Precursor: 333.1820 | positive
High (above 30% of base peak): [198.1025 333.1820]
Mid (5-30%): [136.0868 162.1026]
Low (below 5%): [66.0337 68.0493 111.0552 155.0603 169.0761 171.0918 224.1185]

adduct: [M+H]+
formula: C19H20N6
smiles: c1ccccc1-c1ccc(N2CCN(c3nccc(C)n3)CC2)nn1
name: 3-[4-(4-Methylpyrimidin-2-yl)piperazin-1-yl]-6-phenylpyridazine
instrument: Orbitrap ID-X
collision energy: NCE 20/45/60 merged
